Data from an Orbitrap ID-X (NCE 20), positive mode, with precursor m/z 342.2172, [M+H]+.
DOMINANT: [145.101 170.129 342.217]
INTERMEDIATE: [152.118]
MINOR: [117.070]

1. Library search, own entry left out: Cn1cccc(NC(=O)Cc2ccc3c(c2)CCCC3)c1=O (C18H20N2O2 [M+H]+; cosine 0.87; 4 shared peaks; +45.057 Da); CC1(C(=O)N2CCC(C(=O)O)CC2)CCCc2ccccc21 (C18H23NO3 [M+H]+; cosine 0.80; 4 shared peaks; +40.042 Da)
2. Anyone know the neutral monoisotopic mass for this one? 341.2103
3. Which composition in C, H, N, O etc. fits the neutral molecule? C20H27N3O2
4. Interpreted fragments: 170.129 C8H16N3O+; 152.118 C8H14N3+; 145.101 C11H13+; 117.070 C9H9+
5. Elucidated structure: Cc1ccccc1C1(C(=O)N2CCCC(N3CCNC3=O)C2)CCC1
